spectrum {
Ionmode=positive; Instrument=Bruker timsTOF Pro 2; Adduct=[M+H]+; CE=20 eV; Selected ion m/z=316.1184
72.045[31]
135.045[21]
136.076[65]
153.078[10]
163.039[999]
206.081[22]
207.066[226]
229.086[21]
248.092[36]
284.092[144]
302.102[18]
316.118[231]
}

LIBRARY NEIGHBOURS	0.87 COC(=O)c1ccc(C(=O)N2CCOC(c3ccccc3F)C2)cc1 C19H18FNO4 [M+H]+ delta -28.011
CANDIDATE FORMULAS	C17H17NO5 (+1.4 ppm), C12H20F3NO3S (-1.5 ppm), C9H21N3O7S (+3.5 ppm), C10H20ClF2N5S (+4.8 ppm), C13H18F5NS (+9.9 ppm); 47 CHNOPSFCl formulas within 10 ppm
FORMULA	C17H17NO5
FRAGMENTS	284.092 C16H14NO4+; 207.066 C11H11O4+; 163.039 C9H7O3+
SMILES	COC(=O)c1cccc(C(=O)N2CCOC(c3ccco3)C2)c1
